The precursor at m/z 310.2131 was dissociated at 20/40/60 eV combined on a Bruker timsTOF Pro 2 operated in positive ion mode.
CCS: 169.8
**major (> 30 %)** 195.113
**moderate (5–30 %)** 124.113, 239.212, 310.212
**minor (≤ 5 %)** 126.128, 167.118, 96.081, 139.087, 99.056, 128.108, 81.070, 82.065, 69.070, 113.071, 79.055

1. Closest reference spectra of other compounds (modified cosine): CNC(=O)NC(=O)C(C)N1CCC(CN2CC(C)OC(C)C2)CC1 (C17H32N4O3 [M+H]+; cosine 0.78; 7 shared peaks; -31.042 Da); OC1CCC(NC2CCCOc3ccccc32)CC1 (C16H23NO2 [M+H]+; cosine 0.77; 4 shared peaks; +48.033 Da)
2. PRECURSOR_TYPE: [M+H-NH3]+
3. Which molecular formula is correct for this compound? C16H30N4O3
4. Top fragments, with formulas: 239.212 C14H27N2O+; 195.113 C10H15N2O2+; 167.118 C9H15N2O+; 126.128 C8H16N+; 124.113 C8H14N+; 96.081 C6H10N+
5. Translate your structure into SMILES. CC1CN(CC2CCN(C(C)C(=O)NC(N)=O)CC2)CC(C)O1
6. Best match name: (2-{4-[(2,6-dimethylmorpholin-4-yl)methyl]piperidin-1-yl}propanoyl)urea
